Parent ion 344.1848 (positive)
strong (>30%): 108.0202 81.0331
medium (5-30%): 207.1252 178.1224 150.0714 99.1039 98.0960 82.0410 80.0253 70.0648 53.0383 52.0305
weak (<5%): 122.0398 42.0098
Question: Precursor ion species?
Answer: [M+H]+
Question: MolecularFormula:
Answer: C20H25NO4
Question: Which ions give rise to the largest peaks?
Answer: 207.1252 C12H17NO2+, 108.0202 C6H4O2+, 81.0331 C5H5O+
Question: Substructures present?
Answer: amide, benzene ring, piperidine, furan
Question: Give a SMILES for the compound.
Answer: CCOc1ccc(OCc2ccc(C(=O)N3CCC(C)CC3)o2)cc1
Question: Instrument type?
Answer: Orbitrap ID-X
Question: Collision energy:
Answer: NCE 60
